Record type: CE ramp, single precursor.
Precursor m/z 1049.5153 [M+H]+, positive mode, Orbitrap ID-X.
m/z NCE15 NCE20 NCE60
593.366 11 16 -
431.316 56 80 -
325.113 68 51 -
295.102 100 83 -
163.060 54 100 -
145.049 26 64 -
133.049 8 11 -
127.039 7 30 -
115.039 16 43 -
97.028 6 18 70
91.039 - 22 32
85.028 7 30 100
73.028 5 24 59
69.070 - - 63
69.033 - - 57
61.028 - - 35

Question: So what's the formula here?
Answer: C50H80O23
Question: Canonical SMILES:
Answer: CC1CCC2(OC1)OC1CC3C4CCC5CC(OC6OC(CO)C(OC7OC(CO)C(O)C(OC8OCC(O)C(O)C8O)C7OC7OC(CO)C(O)C(O)C7O)C(O)C6O)CCC5(C)C4CC(=O)C3(C)C1C2C
Question: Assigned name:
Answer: Terrestrosin D
Question: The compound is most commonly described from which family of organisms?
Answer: Zygophyllaceae
